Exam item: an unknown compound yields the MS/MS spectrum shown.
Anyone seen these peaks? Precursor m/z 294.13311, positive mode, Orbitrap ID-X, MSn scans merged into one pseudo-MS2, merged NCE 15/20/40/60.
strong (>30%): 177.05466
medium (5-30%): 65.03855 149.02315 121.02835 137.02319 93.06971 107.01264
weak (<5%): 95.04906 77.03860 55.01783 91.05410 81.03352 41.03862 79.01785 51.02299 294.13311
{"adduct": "[M+H]+", "formula": "C15H19NO5", "smiles": "CC(C)C(NC(=O)c1ccc2c(c1)OCCCO2)C(=O)O"}
